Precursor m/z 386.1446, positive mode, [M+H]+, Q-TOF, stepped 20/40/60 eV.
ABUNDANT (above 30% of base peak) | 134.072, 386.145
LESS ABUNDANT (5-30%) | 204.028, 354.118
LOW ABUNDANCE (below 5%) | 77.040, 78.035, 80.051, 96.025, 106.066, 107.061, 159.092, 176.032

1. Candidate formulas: C23H25Cl2N (+2.4 ppm), C16H18F3N5O3 (+3.0 ppm), C15H20FN5O6 (-6.3 ppm); 106 CHNOPSFCl formulas within 10 ppm
2. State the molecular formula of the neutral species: C16H18F3N5O3
3. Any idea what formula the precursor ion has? C16H19F3N5O3+
4. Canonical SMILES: COCc1nc2n(n1)CC(NC(=O)c1cccnc1OCC(F)(F)F)CC2
